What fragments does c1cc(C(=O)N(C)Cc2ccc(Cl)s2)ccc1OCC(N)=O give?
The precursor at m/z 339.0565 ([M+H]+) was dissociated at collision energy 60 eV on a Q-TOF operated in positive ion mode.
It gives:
78.940, 5
87.000, 17
93.033, 9
94.995, 6
96.002, 6
121.029, 67
130.972, 100
Collision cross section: 180.4
